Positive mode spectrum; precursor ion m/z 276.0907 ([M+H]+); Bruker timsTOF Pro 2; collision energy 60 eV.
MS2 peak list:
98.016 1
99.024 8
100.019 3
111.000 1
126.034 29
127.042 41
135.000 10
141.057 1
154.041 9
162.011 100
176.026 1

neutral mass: 275.0825
formula: C14H14ClN3O
groups: amide, primary amine, benzene ring, pyridine, pyrrolidine, aryl chloride
name: (3R)-1-(7-chloroquinoline-2-carbonyl)pyrrolidin-3-amine
smiles: NC1CCN(C(=O)c2ccc3ccc(Cl)cc3n2)C1
